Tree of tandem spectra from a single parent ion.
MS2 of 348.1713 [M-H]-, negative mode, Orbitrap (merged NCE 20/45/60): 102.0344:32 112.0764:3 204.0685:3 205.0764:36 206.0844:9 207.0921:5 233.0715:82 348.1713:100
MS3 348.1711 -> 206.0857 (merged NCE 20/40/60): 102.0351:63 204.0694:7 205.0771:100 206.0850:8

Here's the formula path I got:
C21H22N3O2- -(C7H12NO2)-> C14H10N2-
- what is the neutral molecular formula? C21H23N3O2
- Structure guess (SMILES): c12ccccc1c(NC(=O)N1CC(O)CCC1C)c(-c1ccccc1)[nH]2
- Proposed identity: rac-(2R,5S)-5-hydroxy-2-methyl-N-(2-phenyl-1H-indol-3-yl)piperidine-1-carboxamide
